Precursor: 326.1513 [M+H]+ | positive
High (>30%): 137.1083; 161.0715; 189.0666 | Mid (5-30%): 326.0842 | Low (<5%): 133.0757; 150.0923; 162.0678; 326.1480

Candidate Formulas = C16H24NO4P (-0.8 ppm), C10H21ClFN7O2 (+3.4 ppm), C18H19N3O3 (+4.3 ppm), C15H23N3O3S (-6.1 ppm); 36 CHNOPSFCl formulas within 10 ppm
Formula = C18H19N3O3
Precursor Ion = C18H20N3O3+
Groups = amide; alcohol; benzene ring; imidazole
Smiles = Cn1c(=O)n(CC(=O)Nc2ccc(CCO)cc2)c2ccccc21
Instrument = Bruker timsTOF Pro 2
Collision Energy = 20 eV
Ccs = 176.2
